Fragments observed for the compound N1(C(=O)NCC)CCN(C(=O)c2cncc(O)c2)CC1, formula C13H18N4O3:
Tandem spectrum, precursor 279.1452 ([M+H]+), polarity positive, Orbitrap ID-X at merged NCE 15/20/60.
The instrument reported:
mz  Relative intensity
85.0758  0.02
94.0283  0.47
112.0388  0.31
122.0234  0.40
124.0388  0.05
165.0659  0.09
208.1083  1.00
279.1457  0.15
